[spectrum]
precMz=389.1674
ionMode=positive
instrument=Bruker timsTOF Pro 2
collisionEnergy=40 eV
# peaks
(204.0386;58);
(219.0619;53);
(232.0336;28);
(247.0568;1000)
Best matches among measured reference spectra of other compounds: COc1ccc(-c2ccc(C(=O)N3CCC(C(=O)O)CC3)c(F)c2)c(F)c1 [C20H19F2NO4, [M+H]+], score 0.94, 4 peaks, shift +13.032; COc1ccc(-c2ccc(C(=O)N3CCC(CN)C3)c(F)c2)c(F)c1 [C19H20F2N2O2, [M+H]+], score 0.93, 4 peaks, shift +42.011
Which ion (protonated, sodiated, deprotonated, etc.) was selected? [M+H]+
Determine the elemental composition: C21H22F2N2O3
Which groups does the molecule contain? amide; methoxy; benzene ring; piperidine; aryl fluoride
Inferred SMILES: COc1ccc(-c2ccc(C(=O)N3CCC(NC(C)=O)CC3)c(F)c2)c(F)c1
